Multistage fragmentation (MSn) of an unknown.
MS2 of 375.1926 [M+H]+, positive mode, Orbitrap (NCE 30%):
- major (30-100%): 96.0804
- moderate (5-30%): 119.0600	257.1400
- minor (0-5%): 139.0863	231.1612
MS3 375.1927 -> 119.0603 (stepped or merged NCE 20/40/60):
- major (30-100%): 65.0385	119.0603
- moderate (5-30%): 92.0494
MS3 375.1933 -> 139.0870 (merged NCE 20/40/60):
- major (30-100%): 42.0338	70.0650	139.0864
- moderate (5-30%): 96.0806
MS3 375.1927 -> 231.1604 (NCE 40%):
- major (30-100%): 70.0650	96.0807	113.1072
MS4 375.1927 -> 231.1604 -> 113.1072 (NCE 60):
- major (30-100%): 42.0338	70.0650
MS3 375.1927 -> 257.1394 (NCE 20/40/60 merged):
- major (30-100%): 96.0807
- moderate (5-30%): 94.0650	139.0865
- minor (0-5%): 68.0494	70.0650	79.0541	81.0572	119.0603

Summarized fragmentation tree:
C21H23N6O+ -(C14H16N4O)-> C7H7N2+
C21H23N6O+ -(C14H12N4)-> C7H11N2O+
C21H23N6O+ -(C8H4N2O)-> C13H19N4+ -(C7H6N2)-> C6H13N2+
C21H23N6O+ -(C7H6N2)-> C14H17N4O+
{"formula": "C21H22N6O", "smiles": "CN1CCC(NC(=O)Nc2ccc(C#N)cc2)CC1c1nc2ccccc2[nH]1", "name": "Glasdegib"}
